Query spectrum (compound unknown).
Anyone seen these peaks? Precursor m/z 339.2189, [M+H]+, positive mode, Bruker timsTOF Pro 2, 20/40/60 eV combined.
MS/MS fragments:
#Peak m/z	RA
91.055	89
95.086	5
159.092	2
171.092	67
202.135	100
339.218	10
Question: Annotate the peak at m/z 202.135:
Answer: C12H16N3+
Question: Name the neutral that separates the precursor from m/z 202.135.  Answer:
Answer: C8H11NO
Question: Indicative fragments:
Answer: 91.055 = benzyl/tropylium
Question: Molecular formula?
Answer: C20H26N4O
Question: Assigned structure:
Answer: CN(Cc1nccn1Cc1ccccc1)C(=O)NC(C1CC1)C1CC1
